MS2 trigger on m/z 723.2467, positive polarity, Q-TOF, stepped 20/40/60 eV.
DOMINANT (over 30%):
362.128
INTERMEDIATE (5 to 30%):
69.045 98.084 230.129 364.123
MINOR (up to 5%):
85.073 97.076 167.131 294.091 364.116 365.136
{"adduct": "[2M+H]+", "neutral_mass": "361.1209", "formula": "C16H19N5O3S", "fragments": "98.084 C5H10N2+, 69.045 C3H5N2+", "smiles": "CN1CCN(S(=O)(=O)Cc2noc3ccccc23)CC1c1ncc[nH]1"}
